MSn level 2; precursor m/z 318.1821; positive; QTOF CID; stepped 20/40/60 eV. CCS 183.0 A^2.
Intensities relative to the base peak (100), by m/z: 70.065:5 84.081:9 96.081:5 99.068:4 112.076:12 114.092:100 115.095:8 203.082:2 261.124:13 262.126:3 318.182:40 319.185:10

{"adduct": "[M+H]+", "neutral_mass": "317.1739", "formula": "C17H23N3O3", "groups": "amide, tertiary amine, benzene ring, morpholine", "smiles": "CC1CN(CC(=O)Nc2cccc(C(=O)NC3CC3)c2)CCO1"}
